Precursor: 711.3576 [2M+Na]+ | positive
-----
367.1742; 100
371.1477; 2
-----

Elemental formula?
C18H24N4O3
Q: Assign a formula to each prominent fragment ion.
367.1742 C18H24N4NaO3+
Note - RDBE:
9
MS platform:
Bruker timsTOF Pro 2
Which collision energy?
40 eV
Collision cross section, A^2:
255.8
